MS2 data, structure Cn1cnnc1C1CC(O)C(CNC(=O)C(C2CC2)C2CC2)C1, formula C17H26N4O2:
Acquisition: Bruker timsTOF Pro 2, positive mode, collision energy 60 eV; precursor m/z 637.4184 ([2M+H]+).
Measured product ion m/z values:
m/z	intensità [%]
223.1192	100
179.1310	92
205.1080	82
197.1381	65
162.1022	59
291.2167	25
79.0551	22
84.0550	22
180.1158	20
CCS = 253.1
